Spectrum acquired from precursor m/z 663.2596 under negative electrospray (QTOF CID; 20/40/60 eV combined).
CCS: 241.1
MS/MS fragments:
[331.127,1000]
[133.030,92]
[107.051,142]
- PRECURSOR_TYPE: [2M-H]-
- What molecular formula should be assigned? C18H18F2N2O2
- Top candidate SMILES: O=C(Cc1ccccc1O)NC1CCN(c2ccc(F)cc2F)C1
